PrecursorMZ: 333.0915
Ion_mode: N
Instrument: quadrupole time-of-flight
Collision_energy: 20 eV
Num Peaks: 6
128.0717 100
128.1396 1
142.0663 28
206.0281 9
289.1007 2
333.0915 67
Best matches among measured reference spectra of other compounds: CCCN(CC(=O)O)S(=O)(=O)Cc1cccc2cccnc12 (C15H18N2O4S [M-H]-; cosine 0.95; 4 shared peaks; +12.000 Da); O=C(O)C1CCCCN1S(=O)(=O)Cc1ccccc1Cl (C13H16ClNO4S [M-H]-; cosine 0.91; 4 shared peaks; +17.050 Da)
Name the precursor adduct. [M-H]-
Which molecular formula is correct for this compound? C16H18N2O4S
Rings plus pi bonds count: 9
Can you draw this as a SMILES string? OC(=O)C1CCCCN1S(=O)(=O)Cc1cccc2cccnc12
